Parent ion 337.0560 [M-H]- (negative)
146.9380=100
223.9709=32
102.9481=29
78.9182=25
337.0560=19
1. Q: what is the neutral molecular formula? C15H19BrN2O2
2. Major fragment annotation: 223.9709 C9H7BrNO-; 78.9182 Br-
3. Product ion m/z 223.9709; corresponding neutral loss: C6H11NO
4. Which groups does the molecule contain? amide, tertiary amine, benzene ring, aryl bromide
5. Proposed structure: O=C(NC1CN(C2CCOCC2)C1)c1cccc(Br)c1
6. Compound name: 3-bromo-N-[1-(oxan-4-yl)azetidin-3-yl]benzamide
7. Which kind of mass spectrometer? Orbitrap ID-X
8. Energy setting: NCE 30%
